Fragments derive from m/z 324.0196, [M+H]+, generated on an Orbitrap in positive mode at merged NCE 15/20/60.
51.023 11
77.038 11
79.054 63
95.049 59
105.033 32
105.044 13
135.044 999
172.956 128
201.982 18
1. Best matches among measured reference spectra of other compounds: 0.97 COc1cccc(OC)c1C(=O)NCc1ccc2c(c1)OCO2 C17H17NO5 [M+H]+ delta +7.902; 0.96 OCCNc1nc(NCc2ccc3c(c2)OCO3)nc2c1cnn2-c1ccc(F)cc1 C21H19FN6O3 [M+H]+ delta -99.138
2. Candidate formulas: C9H8F3N5OS2 (+0.3 ppm), C14H2F5N3O (+1.6 ppm), C15H11Cl2NO3 (+2.2 ppm), C10H13NO7S2 (-3.2 ppm), C13H7ClF5NO (-4.1 ppm); 45 CHNOPSFCl formulas within 5 ppm
3. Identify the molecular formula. C15H11Cl2NO3
4. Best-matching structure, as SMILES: O=C(NCc1ccc2c(c1)OCO2)c1c(Cl)cccc1Cl
5. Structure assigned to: Alda-1
